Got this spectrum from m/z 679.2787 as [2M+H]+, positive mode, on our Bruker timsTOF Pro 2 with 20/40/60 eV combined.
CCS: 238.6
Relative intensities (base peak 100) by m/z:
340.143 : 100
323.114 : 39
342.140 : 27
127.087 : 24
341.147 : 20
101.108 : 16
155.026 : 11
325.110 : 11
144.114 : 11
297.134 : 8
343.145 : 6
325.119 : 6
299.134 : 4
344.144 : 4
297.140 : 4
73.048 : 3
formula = C16H22ClN3O3
smiles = COc1ccc(CCC(=O)N2CCCN(C(N)=O)CC2)cc1Cl
name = 4-[3-(3-chloro-4-methoxyphenyl)propanoyl]-1,4-diazepane-1-carboxamide
